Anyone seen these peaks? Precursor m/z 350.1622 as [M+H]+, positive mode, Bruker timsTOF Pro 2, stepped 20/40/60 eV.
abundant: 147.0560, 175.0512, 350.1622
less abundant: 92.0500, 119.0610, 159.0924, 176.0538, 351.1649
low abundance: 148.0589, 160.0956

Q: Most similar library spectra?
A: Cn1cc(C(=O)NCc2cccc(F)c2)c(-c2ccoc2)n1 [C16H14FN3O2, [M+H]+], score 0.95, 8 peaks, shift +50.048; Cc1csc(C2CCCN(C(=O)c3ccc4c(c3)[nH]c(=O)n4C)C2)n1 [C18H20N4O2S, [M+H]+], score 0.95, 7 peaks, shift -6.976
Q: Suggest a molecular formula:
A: C19H19N5O2
Q: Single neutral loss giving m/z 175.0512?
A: C10H13N3
Q: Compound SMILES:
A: Cc1cccc2nc(CNC(=O)c3ccc4c(c3)[nH]c(=O)n4C)n(C)c12
